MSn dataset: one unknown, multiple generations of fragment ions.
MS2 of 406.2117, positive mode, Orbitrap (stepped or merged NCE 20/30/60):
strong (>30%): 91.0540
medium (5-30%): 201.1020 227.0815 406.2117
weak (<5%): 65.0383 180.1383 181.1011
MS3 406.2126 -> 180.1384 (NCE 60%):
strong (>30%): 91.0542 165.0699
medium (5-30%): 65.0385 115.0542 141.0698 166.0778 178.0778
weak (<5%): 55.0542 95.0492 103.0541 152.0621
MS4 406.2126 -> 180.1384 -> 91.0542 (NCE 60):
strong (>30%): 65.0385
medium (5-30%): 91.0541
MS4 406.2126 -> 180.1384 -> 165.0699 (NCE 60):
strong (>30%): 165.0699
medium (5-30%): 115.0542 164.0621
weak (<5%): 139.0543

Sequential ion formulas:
C24H28N3O3+ -(C13H10N2O2)-> C11H18NO+ -(C4H11NO)-> C7H7+
What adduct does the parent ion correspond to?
[M+H]+
Molecular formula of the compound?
C24H27N3O3
Give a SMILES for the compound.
CC(C)(COCc1ccccc1)NC(=O)Nc1ccc(=O)n(Cc2ccccc2)c1
